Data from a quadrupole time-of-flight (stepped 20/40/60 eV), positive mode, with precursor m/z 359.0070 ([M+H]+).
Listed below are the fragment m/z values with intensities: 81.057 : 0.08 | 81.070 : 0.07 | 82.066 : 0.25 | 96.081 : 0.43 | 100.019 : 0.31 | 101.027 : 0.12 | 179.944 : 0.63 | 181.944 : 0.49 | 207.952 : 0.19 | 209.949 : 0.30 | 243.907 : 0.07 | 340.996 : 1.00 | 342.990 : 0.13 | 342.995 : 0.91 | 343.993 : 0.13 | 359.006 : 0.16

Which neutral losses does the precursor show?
H2O (water) to 340.996
Based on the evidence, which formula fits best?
C13H15BrN2O3S
RDBE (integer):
7
Groups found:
alcohol; nitrile; sulfonamide; benzene ring; pyrrolidine; aryl bromide
SMILES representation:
CC1CN(S(=O)(=O)c2cc(Br)cc(C#N)c2)CC1CO
Name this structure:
3-bromo-5-{[(3S,4S)-3-(hydroxymethyl)-4-methylpyrrolidin-1-yl]sulfonyl}benzonitrile
